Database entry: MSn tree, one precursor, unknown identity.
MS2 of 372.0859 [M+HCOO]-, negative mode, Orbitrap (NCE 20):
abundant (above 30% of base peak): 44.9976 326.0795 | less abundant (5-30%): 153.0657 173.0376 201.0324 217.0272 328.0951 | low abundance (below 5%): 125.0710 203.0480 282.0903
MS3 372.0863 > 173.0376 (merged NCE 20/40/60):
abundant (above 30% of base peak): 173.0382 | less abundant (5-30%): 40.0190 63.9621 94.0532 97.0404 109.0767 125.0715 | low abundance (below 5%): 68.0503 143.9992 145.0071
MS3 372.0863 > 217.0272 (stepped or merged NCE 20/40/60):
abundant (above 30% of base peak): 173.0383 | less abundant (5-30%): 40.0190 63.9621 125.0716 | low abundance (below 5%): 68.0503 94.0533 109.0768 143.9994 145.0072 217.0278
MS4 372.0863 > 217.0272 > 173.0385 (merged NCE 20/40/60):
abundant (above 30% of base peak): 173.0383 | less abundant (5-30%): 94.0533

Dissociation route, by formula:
C14H18N3O7S- -(C7H9NO3)-> C7H9N2O4S- -(CO2)-> C6H9N2O2S-
Neutral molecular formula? C13H17N3O5S
In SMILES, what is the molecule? CCN1C=C(C(=O)OCc2c(C)noc2C)C(C)=NS1(=O)=O
State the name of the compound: (3,5-DIMETHYL-4-ISOXAZOLYL)METHYL 2-ETHYL-5-METHYL-2H-1,2,6-THIADIAZINE-4-CARBOXYLATE 1,1-DIOXIDE
